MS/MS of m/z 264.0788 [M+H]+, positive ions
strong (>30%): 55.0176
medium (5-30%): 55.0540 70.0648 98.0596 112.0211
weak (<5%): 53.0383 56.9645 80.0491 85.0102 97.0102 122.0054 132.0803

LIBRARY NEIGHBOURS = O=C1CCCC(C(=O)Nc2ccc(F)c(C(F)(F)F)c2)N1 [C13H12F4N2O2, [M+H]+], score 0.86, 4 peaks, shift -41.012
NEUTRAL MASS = 263.0728
FORMULA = C12H13N3O2S
PRECURSOR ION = C12H14N3O2S+
RDBE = 8
SMILES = C1(c2nc(-c3sccc3C)no2)CCC(=O)NC1
INSTRUMENT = Orbitrap ID-X
COLLISION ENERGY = NCE 60%
